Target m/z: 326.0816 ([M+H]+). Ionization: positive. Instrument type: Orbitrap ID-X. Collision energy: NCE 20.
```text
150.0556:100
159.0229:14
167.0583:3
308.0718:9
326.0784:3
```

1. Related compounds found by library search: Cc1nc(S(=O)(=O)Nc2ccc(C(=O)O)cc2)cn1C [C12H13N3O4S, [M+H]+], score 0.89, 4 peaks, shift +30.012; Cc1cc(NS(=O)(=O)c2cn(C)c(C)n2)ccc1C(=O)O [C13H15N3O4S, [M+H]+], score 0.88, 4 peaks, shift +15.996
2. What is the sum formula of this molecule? C13H15N3O5S
3. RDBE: 8
4. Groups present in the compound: carboxylic acid, methoxy, aniline nitrogen, sulfonamide, benzene ring, pyrazole
5. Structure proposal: COc1ccc(C(=O)O)c(NS(=O)(=O)c2cn(C)nc2C)c1
